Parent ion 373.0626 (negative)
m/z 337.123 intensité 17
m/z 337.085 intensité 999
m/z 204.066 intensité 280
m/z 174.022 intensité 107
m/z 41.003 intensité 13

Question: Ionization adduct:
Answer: [M+Cl]-
Question: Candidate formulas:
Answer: C15H18N2O5S (-1.3 ppm), C14H16FN4O3P (-3.6 ppm), C15H21ClF2O2S (+3.9 ppm); 48 CHNOPSFCl formulas within 5 ppm
Question: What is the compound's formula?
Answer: C15H18N2O5S
Question: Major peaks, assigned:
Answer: 337.085 C15H17N2O5S-; 174.022 C6H8NO3S-
Question: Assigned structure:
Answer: COC(=O)c1ccc(NC(=O)C2CN(S(=O)(=O)C3CC3)C2)cc1
Question: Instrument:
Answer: Orbitrap ID-X
Question: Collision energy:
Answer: NCE 20%
